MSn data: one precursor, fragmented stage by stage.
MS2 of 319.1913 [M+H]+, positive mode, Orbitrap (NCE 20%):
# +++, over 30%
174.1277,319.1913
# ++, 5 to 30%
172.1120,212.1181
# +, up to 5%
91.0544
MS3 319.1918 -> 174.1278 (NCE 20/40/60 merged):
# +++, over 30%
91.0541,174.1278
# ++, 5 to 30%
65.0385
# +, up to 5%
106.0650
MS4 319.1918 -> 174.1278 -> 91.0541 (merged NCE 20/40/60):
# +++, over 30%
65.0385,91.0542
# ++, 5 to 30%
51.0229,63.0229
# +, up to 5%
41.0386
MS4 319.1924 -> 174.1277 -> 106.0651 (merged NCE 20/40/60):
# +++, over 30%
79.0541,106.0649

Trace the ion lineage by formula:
C20H23N4+ -(C8H7N3)-> C12H16N+ -(C5H9N)-> C7H7+
C20H23N4+ -(C8H7N3)-> C12H16N+ -(C5H8)-> C7H8N+
formula	C20H22N4
smiles	c1ccc(CN2CCC(Nc3ncnc4ccccc34)CC2)cc1
name	N-(1-benzylpiperidin-4-yl)quinazolin-4-amine
